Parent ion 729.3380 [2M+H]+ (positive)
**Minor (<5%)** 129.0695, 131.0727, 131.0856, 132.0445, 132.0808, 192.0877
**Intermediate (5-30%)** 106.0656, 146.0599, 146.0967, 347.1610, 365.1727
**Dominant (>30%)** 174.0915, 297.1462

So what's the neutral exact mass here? 364.1648. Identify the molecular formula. C19H20N6O2. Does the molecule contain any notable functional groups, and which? amide; benzene ring; pyrimidine. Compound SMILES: Cc1cc(C)n2nc(C(=O)NCc3cccc(NC(=O)C4CC4)c3)nc2n1. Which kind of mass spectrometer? Bruker timsTOF Pro 2. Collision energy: 60 eV. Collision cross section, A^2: 258.9.
